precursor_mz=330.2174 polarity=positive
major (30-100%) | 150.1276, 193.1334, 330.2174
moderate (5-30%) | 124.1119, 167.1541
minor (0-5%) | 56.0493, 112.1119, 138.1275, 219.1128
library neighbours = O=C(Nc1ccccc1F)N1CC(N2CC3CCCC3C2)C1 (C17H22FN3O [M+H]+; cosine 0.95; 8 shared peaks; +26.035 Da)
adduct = [M+H]+
candidate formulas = C9H25F2N9O2 (+0.6 ppm), C19H27N3O2 (-0.6 ppm), C16H31ClF3N (+1.2 ppm), C14H30F3N3S (-3.4 ppm), C16H28FN3O3 (-4.1 ppm); 11 CHNOPSFCl formulas within 5 ppm
formula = C19H27N3O2
smiles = N1(C(=O)Nc2ccc(OCC)cc2)CC(N2CC3CCCC3C2)C1
instrument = Orbitrap ID-X
collision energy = 20% (normalized)
